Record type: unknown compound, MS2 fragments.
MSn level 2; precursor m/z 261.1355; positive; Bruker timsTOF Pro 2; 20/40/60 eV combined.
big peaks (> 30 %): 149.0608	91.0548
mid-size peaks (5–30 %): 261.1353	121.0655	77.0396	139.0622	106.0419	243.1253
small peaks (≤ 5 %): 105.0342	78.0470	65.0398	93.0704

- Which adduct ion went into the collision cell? [M+H]+
- Which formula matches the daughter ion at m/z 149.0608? C9H9O2+
- Identify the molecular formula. C13H16N4O2
- What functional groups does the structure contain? amide, methoxy, benzene ring
- Propose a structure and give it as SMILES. COc1cc(C(=O)Nc2nc(C)nn2C)ccc1C
